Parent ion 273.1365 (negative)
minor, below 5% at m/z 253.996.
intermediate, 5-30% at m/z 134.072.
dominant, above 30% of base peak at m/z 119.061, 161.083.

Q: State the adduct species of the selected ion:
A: [M-H]-
Q: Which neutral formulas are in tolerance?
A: C11H19FN4O3 (-1.2 ppm), C14H18N4O2 (+2.9 ppm), C9H19ClN8 (+6.0 ppm), C9H18F4N4O (+7.7 ppm); 13 CHNOPSFCl formulas within 10 ppm
Q: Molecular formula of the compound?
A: C14H18N4O2
Q: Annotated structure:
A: [nH]1c(C)c(C)c2c(NC(=O)C3CCCOC3)ncnc12
Q: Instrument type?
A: Bruker timsTOF Pro 2
Q: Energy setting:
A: 40 eV
Q: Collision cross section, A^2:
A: 178.8
